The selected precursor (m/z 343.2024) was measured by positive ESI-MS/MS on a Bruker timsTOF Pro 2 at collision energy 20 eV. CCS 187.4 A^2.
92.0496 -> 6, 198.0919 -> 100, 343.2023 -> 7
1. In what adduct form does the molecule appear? [M+H]+
2. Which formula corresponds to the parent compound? C20H26N2O3
3. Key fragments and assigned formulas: 198.0919 C13H12NO+; 92.0496 C6H6N+
4. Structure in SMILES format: COCC1CC(OC)CN1Cc1ccc(OCc2ccccn2)cc1
